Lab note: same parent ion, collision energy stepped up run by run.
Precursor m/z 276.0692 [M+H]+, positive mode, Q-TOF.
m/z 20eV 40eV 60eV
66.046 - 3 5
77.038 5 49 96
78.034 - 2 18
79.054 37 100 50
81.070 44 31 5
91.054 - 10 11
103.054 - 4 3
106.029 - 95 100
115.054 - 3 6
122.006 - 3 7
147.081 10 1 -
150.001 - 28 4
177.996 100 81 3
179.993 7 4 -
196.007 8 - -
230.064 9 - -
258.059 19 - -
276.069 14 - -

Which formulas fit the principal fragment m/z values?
258.059 C14H12NO2S+, 177.996 C8H4NO2S+, 150.001 C7H4NOS+, 81.070 C6H9+, 79.054 C6H7+, 77.038 C6H5+
Composition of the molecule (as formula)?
C14H13NO3S
What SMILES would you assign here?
O=C(OC1(C2CC2)CC1)c1csc(-c2ccco2)n1
